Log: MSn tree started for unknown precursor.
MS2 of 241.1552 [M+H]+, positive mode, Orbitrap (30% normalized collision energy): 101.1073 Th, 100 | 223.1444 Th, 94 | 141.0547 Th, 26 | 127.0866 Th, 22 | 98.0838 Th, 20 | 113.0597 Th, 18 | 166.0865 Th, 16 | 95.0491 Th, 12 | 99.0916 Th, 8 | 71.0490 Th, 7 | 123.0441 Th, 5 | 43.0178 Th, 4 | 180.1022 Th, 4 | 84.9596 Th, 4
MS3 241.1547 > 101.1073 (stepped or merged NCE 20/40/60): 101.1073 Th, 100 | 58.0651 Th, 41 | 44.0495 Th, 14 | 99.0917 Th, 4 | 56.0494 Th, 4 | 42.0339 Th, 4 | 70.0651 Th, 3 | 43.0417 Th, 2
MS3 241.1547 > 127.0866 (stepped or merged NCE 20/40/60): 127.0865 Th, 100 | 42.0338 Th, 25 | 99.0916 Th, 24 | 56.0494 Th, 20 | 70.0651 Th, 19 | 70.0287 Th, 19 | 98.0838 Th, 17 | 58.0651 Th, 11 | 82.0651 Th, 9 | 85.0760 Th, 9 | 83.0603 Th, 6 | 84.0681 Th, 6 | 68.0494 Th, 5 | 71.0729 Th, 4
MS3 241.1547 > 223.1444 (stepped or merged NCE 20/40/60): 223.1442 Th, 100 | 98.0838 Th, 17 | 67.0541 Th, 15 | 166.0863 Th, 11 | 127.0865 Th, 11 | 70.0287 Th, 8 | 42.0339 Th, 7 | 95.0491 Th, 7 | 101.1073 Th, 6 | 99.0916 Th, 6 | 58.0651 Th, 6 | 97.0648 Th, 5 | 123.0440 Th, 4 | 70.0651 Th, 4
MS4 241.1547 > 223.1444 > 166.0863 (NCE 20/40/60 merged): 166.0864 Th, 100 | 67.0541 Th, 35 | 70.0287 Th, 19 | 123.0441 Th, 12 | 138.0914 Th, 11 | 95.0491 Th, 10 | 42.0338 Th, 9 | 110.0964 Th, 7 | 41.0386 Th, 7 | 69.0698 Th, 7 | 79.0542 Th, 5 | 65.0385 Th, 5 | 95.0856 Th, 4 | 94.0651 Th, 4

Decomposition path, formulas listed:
C12H21N2O3+ -(C7H8O3)-> C5H13N2+
C12H21N2O3+ -(C6H10O2)-> C6H11N2O+
C12H21N2O3+ -(H2O)-> C12H19N2O2+ -(C3H7N)-> C9H12NO2+
{"formula": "C12H20N2O3", "smiles": "CC1(C)C(C(=O)O)C1C(=O)N1CCN(C)CC1"}
